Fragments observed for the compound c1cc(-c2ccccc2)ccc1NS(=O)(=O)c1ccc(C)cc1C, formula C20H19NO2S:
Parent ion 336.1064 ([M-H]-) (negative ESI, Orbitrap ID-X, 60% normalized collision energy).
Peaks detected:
63.9618 7
121.0651 12
151.0214 51
166.0653 22
167.0732 100
168.0809 68
272.1434 26
336.1053 21
